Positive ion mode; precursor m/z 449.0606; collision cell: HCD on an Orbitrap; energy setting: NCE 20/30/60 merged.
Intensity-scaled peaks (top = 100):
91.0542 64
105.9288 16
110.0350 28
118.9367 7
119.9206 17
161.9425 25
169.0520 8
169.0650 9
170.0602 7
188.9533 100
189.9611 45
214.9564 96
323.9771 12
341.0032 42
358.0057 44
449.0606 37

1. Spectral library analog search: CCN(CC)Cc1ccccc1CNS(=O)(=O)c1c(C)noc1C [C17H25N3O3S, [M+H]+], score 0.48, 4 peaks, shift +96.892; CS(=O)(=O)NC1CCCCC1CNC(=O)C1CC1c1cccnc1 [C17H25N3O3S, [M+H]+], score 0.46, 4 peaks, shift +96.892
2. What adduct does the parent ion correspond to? [M+H]+
3. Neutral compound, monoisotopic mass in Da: 448.0535
4. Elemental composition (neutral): C22H17BrN4O2
5. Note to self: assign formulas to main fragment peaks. 214.9564 C5H4BrN4O+, 188.9533 C4H4BrN3O+, 91.0542 C7H7+
6. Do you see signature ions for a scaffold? 91.0542 = benzyl/tropylium
7. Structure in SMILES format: O=c1[nH]ncc(NN=Cc2c(OCc3ccccc3)ccc3ccccc23)c1Br
